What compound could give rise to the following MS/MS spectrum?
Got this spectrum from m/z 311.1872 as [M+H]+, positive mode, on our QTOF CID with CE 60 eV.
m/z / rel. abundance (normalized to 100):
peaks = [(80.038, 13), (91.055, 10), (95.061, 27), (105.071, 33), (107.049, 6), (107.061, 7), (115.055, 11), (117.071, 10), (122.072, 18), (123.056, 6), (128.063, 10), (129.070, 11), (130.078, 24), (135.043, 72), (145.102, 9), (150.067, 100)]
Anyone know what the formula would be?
C18H22N4O
Best-matching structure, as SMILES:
CCc1ncc(NC(=O)N2CCCC2c2cccc(C)c2)cn1
